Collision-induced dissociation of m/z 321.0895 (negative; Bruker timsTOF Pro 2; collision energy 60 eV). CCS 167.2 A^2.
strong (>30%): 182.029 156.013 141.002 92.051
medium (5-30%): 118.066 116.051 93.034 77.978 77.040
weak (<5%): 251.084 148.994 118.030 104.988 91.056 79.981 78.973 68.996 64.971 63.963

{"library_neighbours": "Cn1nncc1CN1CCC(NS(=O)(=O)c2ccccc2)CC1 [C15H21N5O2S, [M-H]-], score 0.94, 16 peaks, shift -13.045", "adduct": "[M-H]-", "neutral_mass": "322.0963", "formula": "C13H17F3N2O2S", "fragments": "182.029 C8H8NO2S-; 156.013 C6H6NO2S-; 141.002 C6H5O2S-; 92.051 C6H6N-; 77.040 C6H5-", "smiles": "CN1CC(NS(=O)(=O)c2ccccc2)CCC1C(F)(F)F"}
